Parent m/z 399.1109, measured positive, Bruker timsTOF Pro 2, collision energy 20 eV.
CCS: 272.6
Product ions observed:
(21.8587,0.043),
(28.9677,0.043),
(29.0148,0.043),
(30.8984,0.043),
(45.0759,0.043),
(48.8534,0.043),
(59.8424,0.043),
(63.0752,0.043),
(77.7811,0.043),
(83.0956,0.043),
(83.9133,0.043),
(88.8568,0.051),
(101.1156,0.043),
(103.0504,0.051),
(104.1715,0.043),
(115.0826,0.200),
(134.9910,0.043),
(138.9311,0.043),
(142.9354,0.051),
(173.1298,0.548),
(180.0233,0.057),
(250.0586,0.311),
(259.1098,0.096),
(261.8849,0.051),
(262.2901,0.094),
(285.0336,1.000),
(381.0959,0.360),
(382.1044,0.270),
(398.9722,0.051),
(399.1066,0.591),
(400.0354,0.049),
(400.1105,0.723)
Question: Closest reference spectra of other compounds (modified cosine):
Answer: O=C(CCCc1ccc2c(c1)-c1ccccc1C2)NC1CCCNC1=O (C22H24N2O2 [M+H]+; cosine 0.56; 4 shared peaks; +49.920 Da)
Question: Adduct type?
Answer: [M+H]+
Question: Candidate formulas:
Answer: C21H19ClN2O4 (+0.7 ppm), C13H26ClF2O7P (-9.2 ppm), C26H19ClO2 (-9.4 ppm); 204 CHNOPSFCl formulas within 10 ppm
Question: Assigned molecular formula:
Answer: C21H19ClN2O4
Question: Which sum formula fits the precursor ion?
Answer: C21H20ClN2O4+
Question: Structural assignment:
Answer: CN1CCC(NC(=O)c2oc3ccccc3c2COc2ccccc2Cl)C1=O
